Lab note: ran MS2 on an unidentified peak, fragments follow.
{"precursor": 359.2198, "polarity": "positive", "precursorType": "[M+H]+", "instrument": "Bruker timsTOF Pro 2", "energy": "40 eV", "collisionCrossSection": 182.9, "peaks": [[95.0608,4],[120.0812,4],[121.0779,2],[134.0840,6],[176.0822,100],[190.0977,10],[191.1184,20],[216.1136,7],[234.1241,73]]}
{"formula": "C18H26N6O2", "smiles": "CC1CN(c2ccc(CNC(=O)N(C)Cc3cnn(C)c3)cn2)CCO1"}
